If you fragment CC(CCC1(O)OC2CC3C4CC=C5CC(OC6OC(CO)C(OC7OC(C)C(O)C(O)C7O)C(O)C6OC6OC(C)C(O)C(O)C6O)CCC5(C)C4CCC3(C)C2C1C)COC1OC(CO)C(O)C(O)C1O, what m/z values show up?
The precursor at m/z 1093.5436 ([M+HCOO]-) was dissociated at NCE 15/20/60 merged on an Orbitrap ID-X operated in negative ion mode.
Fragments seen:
[131.0347,12] (C5H7O4-),
[113.0241,43] (C5H5O3-),
[101.0241,72] (C4H5O3-),
[95.0135,16] (C5H3O2-),
[89.0240,33] (C3H5O3-),
[87.0450,11] (C4H7O2-),
[87.0083,23] (C3H3O3-),
[85.0291,64] (C4H5O2-),
[83.0135,17] (C4H3O2-),
[73.0291,42] (C3H5O2-),
[71.0134,100] (C3H3O2-),
[59.0134,34] (C2H3O2-)
